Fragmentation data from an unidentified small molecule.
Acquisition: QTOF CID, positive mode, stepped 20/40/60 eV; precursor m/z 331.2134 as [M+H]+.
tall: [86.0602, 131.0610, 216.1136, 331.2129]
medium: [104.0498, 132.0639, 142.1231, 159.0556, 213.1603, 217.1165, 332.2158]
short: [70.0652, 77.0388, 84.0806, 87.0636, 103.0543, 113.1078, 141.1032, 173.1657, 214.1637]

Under [M+H]+, neutral M equals 331.2134 - 1.0073 = 330.2061 Da.
Considering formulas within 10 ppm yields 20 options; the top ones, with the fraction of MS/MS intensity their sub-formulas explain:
C9H28FN8O2P +1.3 ppm, 49%
C18H26N4O2 +1.7 ppm, 85%
C11H23FN10O +6.3 ppm, 57%
C14H22N10 +9.8 ppm, 58%
The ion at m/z 213.1603 discriminates the candidates: C18H26N4O2 gives C11H21N2O2+, while C14H22N10 offers no subformula.
Looks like C18H26N4O2 is the answer: fragments fit, +1.7 ppm, RDBE 8.
Fragment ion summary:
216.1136 C12H14N3O+, loss of C6H13NO
213.1603 C11H21N2O2+, loss of C7H6N2
173.1657 C9H21N2O+, loss of C9H6N2O
159.0556 C9H7N2O+, loss of C9H20N2O
142.1231 C8H16NO+, loss of C10H11N3O
131.0610 C8H7N2+, loss of C10H20N2O2
86.0602 C4H8NO+, loss of C14H19N3O
77.0388 C6H5+, loss of C12H22N4O2; phenyl
Product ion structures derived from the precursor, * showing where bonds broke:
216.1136 *CCN(C)C(=O)Cn1cc2ccccc2n1
213.1603 *CC(=O)N(C)CCN1CCOC(C)(C)C1
173.1657 *N(C)CCN1CCOC(C)(C)C1
159.0556 *C(=O)Cn1cc2ccccc2n1
The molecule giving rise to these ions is CN(CCN1CCOC(C)(C)C1)C(=O)Cn1cc2ccccc2n1 (C18H26N4O2).
